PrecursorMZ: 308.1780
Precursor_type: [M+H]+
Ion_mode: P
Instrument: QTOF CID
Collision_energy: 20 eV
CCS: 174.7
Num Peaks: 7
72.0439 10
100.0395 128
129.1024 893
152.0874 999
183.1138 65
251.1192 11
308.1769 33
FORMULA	C16H22FN3O2
SMILES	Cc1cc(NC(C)C(=O)N(C)CC(=O)NC2CC2)ccc1F
